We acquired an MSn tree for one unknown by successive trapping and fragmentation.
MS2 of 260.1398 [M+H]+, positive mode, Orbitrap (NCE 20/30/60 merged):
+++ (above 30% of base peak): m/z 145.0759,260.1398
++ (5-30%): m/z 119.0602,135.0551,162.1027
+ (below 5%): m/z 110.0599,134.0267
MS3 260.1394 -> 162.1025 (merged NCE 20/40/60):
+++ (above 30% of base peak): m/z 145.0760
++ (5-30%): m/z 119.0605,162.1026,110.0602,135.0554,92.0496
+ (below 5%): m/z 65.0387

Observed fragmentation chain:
C14H18N3O2+ -(C5H6O2)-> C9H12N3+
Question: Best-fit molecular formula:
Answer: C14H17N3O2
Question: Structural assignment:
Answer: Cc1cccc2nc(CNC(=O)C3CCOC3)cn12
